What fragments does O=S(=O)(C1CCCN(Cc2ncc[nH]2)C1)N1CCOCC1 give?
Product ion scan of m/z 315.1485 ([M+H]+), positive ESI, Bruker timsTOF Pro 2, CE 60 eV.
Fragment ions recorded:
30-100%: 70.066 [C4H8N+] 81.045 [C4H5N2+] 84.081 [C5H10N+] 96.081 [C6H10N+] 98.097 [C6H12N+] 100.076 | 5-30%: 68.050 [C4H6N+] 82.065 [C5H8N+]
Ion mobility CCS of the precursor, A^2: 170.2
